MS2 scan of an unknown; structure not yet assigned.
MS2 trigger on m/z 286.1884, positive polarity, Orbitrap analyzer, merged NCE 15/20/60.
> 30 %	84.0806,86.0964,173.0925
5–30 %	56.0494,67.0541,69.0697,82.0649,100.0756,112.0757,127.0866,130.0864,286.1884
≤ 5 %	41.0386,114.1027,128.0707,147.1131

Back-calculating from [M+H]+, 286.1884 - 1.0073 yields a neutral mass of 285.1811 Da.
We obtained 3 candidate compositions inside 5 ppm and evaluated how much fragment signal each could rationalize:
C9H24FN5O4 -0.4 ppm, 13%
C12H23N5O3 +3.6 ppm, 100%
C10H25F2N5S +4.4 ppm, 74%
Since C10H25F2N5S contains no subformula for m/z 127.0866, and C12H23N5O3 yields C6H11N2O+, the latter is preferred.
best_formula=C12H23N5O3 ppm_error=+3.6 rdbe=4
Reading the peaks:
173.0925 C7H13N2O3+, loss of C5H11N3
130.0864 C6H12NO2+, loss of C6H12N4O
127.0866 C6H11N2O+, loss of C6H13N3O2
86.0964 C5H12N+, loss of C7H12N4O3
84.0806 C5H10N+, loss of C7H14N4O3
69.0697 C5H9+, loss of C7H15N5O3
56.0494 C3H6N+, loss of C9H18N4O3
Likely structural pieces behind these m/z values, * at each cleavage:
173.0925 *C(=O)NCCCCC(N)C(=O)O
130.0864 *CCCCC(N)C(=O)O
86.0964 *CCCCC(*)N
84.0806 *CCCCC(*)N
Solution: DiZPK (C12H23N5O3), SMILES CC1(CCCNC(=O)NCCCCC(N)C(=O)O)N=N1.
